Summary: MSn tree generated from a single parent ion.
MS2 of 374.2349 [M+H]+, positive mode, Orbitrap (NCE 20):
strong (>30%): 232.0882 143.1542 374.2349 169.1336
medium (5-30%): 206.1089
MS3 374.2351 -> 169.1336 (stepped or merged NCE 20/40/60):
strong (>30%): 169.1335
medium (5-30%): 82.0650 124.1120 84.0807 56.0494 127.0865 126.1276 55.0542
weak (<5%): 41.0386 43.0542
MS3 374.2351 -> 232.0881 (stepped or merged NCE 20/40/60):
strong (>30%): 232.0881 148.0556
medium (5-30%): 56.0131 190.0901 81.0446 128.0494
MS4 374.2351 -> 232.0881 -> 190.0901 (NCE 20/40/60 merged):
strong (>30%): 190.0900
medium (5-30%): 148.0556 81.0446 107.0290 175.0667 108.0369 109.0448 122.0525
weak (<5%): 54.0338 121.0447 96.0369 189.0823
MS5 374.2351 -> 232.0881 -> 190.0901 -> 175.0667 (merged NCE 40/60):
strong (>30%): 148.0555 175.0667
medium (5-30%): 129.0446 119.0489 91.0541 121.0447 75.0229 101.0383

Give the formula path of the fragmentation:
C20H29FN5O+ -(C11H12FN3)-> C9H17N2O+
C20H29FN5O+ -(C8H18N2)-> C12H11FN3O+ -(CNO)-> C11H11FN2+ -(CH3)-> C10H8FN2+
formula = C20H28FN5O
smiles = CCCN1CCC(CNC(=O)NCc2ccc(-n3ccnc3C)c(F)c2)C1
